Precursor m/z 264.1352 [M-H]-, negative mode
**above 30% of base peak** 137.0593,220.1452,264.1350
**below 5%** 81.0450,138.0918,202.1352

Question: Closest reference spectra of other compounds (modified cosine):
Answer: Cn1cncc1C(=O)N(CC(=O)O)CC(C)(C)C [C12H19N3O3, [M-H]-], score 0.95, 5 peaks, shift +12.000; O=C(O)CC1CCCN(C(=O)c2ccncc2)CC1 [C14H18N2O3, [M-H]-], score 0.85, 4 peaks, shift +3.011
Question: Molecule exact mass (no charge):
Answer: 265.1426
Question: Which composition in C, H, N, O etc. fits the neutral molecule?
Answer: C13H19N3O3
Question: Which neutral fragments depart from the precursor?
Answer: CO2 (carbon dioxide) to 220.1452
Question: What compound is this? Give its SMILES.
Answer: C1CCCCC1N(CC(=O)O)C(=O)c1cncn1C
Question: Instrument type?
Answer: Bruker timsTOF Pro 2
Question: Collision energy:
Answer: 20 eV
Question: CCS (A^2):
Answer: 176.4
